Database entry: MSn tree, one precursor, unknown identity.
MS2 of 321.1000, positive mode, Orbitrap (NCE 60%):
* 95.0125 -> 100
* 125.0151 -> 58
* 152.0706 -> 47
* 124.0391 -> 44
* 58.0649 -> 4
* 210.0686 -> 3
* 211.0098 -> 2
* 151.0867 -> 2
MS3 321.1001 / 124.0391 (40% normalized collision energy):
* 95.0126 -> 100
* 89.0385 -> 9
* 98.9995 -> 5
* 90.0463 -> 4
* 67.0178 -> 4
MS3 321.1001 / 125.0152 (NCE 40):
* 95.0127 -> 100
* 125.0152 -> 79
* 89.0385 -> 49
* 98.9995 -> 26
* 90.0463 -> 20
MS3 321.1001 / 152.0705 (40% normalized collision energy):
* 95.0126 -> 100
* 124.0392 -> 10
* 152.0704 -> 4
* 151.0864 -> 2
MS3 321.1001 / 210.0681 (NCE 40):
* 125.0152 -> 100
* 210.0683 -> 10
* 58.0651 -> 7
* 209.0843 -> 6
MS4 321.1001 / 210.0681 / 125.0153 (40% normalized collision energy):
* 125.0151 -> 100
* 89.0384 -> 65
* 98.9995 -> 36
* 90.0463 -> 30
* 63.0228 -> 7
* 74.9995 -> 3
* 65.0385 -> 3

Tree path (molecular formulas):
C16H18ClN2O3+, minus C10H12ClNO gives C6H6NO2+
C16H18ClN2O3+, minus C9H12N2O3 gives C7H6Cl+
C16H18ClN2O3+, minus C8H8ClNO gives C8H10NO2+
C16H18ClN2O3+, minus C5H5NO2 gives C11H13ClNO+, minus C4H7NO gives C7H6Cl+
Give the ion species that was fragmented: [M+H]+. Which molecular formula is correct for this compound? C16H17ClN2O3. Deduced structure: O=C(Cc1ccc(Cl)cc1)NCCCNC(=O)c1ccco1.
